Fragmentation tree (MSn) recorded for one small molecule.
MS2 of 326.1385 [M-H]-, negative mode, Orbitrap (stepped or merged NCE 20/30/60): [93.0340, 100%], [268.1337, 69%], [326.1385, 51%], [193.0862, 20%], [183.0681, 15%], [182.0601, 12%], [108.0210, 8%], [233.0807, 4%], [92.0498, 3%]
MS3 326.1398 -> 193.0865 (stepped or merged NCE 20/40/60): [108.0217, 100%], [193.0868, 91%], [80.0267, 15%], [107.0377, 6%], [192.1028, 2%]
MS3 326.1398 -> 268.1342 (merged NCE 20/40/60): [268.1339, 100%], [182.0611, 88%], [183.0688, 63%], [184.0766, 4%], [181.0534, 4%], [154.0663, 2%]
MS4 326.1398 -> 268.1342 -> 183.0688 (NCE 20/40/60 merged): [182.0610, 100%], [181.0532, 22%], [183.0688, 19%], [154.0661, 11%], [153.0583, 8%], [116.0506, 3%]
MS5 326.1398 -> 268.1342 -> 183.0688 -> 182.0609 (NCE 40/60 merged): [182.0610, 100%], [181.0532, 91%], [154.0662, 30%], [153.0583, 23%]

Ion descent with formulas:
C19H20NO4- -(C2H2O2)-> C17H18NO2- -(C5H9O)-> C12H9NO- -(H)-> C12H8NO-
formula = C19H21NO4
smiles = O=C(COc1ccccc1)Nc1cccc(OCC2CCCO2)c1
